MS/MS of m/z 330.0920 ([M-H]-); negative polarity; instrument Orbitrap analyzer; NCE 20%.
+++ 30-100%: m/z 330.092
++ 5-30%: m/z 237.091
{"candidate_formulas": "C14H11F2N7O (-0.1 ppm), C8H19ClFN7O2S (-0.2 ppm), C16H17N3O3S (+0.6 ppm), C11H12F3N7O2 (-3.6 ppm), C14H22NO4PS (-4.3 ppm); 35 CHNOPSFCl formulas within 5 ppm", "formula": "C16H17N3O3S", "smiles": "c1(C)cc(S(=O)(=O)Nc2ccn3nccc3c2)ccc1OCC"}
